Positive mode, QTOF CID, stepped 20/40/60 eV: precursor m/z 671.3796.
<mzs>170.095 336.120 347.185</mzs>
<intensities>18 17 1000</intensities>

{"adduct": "[2M+Na]+", "neutral_mass": "324.1950", "formula": "C19H24N4O", "smiles": "c12ccccc1CC(N(C)C(=O)Nc1cnn(C(C)C3CC3)c1)C2", "name": "3-[1-(1-cyclopropylethyl)-1H-pyrazol-4-yl]-1-(2,3-dihydro-1H-inden-2-yl)-1-methylurea"}
